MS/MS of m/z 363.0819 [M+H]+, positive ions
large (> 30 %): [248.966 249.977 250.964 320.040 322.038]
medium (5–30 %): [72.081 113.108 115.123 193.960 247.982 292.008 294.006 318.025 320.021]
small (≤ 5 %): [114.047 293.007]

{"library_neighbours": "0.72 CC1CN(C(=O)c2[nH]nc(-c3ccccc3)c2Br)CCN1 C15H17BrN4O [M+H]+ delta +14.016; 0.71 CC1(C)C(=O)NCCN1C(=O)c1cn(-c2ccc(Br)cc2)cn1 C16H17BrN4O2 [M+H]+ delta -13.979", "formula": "C16H19BrN4O", "precursor_ion": "C16H20BrN4O+", "fragments": "320.040 C14H15BrN3O+; 292.008 C12H11BrN3O+; 249.977 C10H7BrN2O+; 248.966 C10H6BrN2O+; 247.982 C10H7BrN3+", "smiles": "CCN1CCN(C(=O)c2cc(-c3ccc(Br)cc3)n[nH]2)CC1", "name": "1-[3-(4-BROMOPHENYL)-1H-PYRAZOLE-5-CARBONYL]-4-ETHYLPIPERAZINE", "instrument": "Bruker timsTOF Pro 2", "collision_energy": "40 eV", "ccs": "187.9"}
